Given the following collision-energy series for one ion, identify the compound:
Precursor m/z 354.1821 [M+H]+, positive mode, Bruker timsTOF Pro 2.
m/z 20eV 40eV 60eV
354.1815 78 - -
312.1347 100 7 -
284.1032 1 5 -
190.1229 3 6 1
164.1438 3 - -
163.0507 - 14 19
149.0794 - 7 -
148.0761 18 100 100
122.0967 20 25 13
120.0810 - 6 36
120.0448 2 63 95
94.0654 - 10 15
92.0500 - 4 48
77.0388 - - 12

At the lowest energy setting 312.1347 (C17H18N3O3+) is the base peak; at the highest, 148.0761 (C9H10NO+) is.
{"fragments": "312.1347 C17H18N3O3+, 163.0507 C8H7N2O2+, 148.0761 C9H10NO+, 122.0967 C8H12N+, 120.0810 C8H10N+, 120.0448 C7H6NO+, 94.0654 C6H8N+, 92.0500 C6H6N+", "formula": "C20H23N3O3", "name": "4-[ethyl(propan-2-yl)amino]-N-(3-methyl-2-oxo-2,3-dihydro-1,3-benzoxazol-6-yl)benzamide", "smiles": "CCN(c1ccc(C(=O)Nc2ccc3c(c2)oc(=O)n3C)cc1)C(C)C"}
